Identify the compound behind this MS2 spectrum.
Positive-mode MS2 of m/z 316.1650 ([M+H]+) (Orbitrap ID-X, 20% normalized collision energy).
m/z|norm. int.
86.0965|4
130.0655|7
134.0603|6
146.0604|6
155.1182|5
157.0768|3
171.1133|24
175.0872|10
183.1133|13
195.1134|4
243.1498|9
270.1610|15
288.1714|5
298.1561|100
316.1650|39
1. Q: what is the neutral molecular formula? C17H21N3O3
2. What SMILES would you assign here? CC(C)CC1NC(=O)C2CC3(O)c4ccccc4NC3N2C1=O
